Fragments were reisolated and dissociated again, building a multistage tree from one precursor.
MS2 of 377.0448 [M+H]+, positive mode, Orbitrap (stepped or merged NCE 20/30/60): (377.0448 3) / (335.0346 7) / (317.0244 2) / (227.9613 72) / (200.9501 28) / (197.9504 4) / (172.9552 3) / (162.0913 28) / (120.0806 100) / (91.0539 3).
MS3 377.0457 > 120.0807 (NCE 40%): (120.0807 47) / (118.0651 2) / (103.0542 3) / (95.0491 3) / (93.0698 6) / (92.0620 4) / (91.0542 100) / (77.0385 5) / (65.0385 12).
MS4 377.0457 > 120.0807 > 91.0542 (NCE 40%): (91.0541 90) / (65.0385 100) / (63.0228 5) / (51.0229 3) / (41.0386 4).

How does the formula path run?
C18H15Cl2N2O3+ -(C10H5Cl2NO3)-> C8H10N+ -(CH3N)-> C7H7+
{"formula": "C18H14Cl2N2O3", "smiles": "O=C(C)N(CN1C(=O)c2cc(Cl)c(Cl)cc2C1=O)c1ccccc1C"}
